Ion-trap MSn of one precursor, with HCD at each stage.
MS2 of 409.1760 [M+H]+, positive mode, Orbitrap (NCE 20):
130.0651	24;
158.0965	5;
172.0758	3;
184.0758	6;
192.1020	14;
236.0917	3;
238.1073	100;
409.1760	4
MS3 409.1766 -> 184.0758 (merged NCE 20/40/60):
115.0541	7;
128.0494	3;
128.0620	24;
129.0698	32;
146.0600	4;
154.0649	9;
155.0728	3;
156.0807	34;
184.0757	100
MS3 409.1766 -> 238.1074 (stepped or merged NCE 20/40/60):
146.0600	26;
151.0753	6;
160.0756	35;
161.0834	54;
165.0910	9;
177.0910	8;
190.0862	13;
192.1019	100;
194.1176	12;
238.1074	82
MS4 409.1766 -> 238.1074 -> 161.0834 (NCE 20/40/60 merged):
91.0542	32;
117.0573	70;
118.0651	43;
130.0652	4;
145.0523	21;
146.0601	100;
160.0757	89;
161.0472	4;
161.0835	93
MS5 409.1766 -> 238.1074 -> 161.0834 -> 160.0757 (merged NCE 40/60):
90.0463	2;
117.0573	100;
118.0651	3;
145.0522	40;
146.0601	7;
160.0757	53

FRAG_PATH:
C23H25N2O5+ -(C11H15NO4)-> C12H10NO+
C23H25N2O5+ -(C11H9NO)-> C12H16NO4+ -(C2H5O3)-> C10H11NO+ -(H)-> C10H10NO+
- Candidate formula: C23H24N2O5
- Class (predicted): Tryptamines and derivatives
- Inferred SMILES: COc1cc2c(cc1OC)CN(C(=O)CCc1c[nH]c3ccccc13)C(C(=O)O)C2
